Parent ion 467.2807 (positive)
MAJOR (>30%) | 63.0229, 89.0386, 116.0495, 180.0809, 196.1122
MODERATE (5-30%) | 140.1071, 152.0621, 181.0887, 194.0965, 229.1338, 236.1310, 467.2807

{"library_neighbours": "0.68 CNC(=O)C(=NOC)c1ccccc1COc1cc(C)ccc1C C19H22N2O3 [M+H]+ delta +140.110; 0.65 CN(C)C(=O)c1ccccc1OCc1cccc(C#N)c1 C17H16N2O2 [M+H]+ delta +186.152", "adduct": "[M+H]+", "formula": "C30H34N4O", "class": "Piperazines", "smiles": "N#Cc1ccc(CNC(=O)CCCCCN2CCN(c3ccccc3-c3ccccc3)CC2)cc1", "instrument": "Orbitrap ID-X, MSn scans merged into one pseudo-MS2", "collision_energy": "NCE 20/40/45/60 merged"}
